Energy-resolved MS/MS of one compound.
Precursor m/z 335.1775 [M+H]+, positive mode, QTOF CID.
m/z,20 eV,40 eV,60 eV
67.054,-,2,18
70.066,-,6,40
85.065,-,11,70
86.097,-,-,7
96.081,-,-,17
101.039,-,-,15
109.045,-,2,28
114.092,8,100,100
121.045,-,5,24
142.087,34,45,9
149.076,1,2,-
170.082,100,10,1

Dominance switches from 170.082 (C8H12NO3+) to 114.092 (C6H12NO+) across the collision energy range.
- Main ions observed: 170.082 C8H12NO3+; 142.087 C7H12NO2+; 121.045 C8H6F+; 114.092 C6H12NO+; 109.045 C7H6F+; 96.081 C6H10N+; 85.065 C5H9O+; 70.066 C4H8N+
- Suggest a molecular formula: C18H23FN2O3
- Can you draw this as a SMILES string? Fc1ccc(C2(CNC(=O)CN3CCCCC(O)C3=O)CC2)cc1
